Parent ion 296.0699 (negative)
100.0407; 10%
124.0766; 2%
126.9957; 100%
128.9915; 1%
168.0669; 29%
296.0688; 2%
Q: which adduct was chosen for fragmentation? [M-H]-
Determine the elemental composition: C14H16ClNO4
Top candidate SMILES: O=C(CCCOc1ccccc1Cl)NC1(C(=O)O)CC1
MS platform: Bruker timsTOF Pro 2
Collision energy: 20/40/60 eV combined
Collision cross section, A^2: 171.0
